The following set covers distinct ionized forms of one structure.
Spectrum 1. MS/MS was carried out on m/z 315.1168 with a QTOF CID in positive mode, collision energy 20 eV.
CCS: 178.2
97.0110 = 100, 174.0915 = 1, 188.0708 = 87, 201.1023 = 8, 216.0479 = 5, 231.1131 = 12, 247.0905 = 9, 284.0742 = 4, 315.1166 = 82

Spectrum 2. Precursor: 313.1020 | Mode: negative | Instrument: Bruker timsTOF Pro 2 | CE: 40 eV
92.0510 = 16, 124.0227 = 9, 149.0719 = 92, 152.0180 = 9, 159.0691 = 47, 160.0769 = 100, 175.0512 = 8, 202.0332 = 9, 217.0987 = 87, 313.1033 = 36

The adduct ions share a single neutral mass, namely 314.1095 from 315.1168 as [M+H]+; 314.1093 from 313.1020 as [M-H]-.
Q: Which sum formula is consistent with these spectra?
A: C17H18N2O2S
Q: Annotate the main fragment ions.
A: from the [M-H]- precursor, 217.0987 C12H13N2O2-, 160.0769 C10H10NO-, 159.0691 C10H9NO-, 149.0719 C8H9N2O-, 92.0510 C6H6N-
Q: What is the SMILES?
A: CN(Cc1ccsc1)C(=O)c1cccc(NC(=O)C2CC2)c1
